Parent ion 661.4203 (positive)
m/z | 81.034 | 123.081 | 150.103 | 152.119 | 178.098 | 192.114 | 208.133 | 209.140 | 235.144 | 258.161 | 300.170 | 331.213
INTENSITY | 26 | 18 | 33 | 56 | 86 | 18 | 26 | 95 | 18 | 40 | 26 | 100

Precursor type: [2M+H]+
Monoisotopic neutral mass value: 330.2056
Composition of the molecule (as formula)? C18H26N4O2
Molecular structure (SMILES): Cc1c(C2C(NC(C)CCc3ccco3)CC(=O)N2C)cnn1C
MS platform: Bruker timsTOF Pro 2
Energy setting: 60 eV
Collision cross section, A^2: 259.0
